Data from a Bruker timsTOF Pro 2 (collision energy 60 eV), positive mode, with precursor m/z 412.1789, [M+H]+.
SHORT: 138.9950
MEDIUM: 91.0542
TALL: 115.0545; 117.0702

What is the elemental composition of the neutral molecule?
C23H26ClN3O2
Q: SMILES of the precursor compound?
O=C(NCCC(=O)N1CCN(CC=Cc2ccccc2)CC1)c1ccc(Cl)cc1
What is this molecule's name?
4-chloro-N-{3-oxo-3-[4-(3-phenylprop-2-en-1-yl)piperazin-1-yl]propyl}benzamide
